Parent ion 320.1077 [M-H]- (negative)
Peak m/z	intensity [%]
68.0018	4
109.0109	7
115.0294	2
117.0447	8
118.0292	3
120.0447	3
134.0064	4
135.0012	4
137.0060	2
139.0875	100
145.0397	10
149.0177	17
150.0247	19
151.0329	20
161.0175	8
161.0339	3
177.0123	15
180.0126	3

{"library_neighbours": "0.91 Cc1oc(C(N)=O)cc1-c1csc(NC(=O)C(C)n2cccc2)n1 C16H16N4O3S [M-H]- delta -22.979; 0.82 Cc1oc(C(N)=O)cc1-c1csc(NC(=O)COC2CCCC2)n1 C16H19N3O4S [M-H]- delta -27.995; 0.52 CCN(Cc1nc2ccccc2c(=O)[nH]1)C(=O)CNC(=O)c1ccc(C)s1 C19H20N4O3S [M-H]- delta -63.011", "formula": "C15H19N3O3S", "precursor_ion": "C15H18N3O3S-", "fragments": "177.0123 C8H5N2OS-; 151.0329 C7H7N2S-; 149.0177 C7H5N2S-", "smiles": "CCC(C)CC(=O)Nc1nc(-c2cc(C(N)=O)oc2C)cs1", "instrument": "Bruker timsTOF Pro 2", "collision_energy": "60 eV", "ccs": "184.7"}
